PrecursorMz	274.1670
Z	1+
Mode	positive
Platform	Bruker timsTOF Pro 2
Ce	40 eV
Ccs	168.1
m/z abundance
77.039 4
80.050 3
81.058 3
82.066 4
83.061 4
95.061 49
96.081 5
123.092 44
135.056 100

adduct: [M+H]+
formula: C14H19N5O
smiles: CC(Cc1cnn(C)c1)NC(=O)c1cc2n(n1)CCC2
name: N-[1-(1-methyl-1H-pyrazol-4-yl)propan-2-yl]-4H,5H,6H-pyrrolo[1,2-b]pyrazole-2-carboxamide
